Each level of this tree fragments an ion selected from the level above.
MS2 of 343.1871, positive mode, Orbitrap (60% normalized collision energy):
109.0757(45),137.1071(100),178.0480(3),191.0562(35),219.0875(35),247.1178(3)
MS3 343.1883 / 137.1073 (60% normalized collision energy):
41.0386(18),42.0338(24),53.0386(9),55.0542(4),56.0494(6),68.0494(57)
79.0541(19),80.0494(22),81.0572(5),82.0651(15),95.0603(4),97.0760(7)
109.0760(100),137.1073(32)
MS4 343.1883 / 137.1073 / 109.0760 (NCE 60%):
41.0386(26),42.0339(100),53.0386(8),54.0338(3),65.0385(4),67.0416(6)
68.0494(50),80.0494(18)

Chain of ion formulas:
C17H23N6O2+, minus C9H10N4O2 gives C8H13N2+, minus C2H4 gives C6H9N2+
ADDUCT	[M+H]+
FORMULA	C17H22N6O2
NAME	2-{[3-(3,5-dimethyl-1H-pyrazol-1-yl)propyl]amino}-3-ethyl-3H-imidazo[4,5-b]pyridine-6-carboxylic acid
SMILES	CCn1c(NCCCn2nc(C)cc2C)nc2cc(C(=O)O)cnc21
